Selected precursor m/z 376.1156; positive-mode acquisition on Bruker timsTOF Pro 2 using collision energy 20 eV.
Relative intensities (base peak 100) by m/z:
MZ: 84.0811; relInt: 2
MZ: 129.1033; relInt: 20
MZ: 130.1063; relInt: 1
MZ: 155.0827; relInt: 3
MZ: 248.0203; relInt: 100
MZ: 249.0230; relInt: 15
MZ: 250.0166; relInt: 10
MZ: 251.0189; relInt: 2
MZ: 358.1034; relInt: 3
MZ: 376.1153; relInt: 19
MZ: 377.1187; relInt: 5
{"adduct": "[M+H]+", "formula": "C18H21N3O2S2", "smiles": "O=C(NC1CCCCNC1=O)c1c(-n2cccc2)sc2c1CCSC2"}
